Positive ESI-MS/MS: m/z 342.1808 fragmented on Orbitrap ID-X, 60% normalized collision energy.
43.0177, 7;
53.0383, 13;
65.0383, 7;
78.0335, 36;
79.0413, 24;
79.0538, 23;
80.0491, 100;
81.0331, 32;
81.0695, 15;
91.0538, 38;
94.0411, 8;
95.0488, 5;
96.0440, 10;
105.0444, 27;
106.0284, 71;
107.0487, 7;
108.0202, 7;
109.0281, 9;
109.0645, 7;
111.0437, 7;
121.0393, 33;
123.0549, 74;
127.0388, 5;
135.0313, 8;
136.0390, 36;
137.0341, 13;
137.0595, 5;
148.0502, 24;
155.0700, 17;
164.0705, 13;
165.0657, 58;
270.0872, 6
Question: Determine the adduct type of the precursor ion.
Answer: [M+H]+
Question: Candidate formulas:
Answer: C9H21F2N9O3 (-0.1 ppm), C15H27F3NO2P (+1.1 ppm), C19H23N3O3 (-1.2 ppm), C14H32ClN3S2 (+2.7 ppm), C16H24FN3O4 (-4.6 ppm); 20 CHNOPSFCl formulas within 5 ppm
Question: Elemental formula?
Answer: C19H23N3O3
Question: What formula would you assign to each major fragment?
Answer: 123.0549 C6H7N2O+, 106.0284 C6H4NO+, 91.0538 C7H7+, 80.0491 C5H6N+, 78.0335 C5H4N+
Question: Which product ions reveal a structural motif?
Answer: 91.0538 = benzyl/tropylium
Question: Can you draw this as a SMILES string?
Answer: c1cc(C=NNC(=O)c2cccnc2)cc(OCC)c1OCCCC
Question: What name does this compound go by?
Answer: N'-(4-butoxy-3-ethoxybenzylidene)nicotinohydrazide
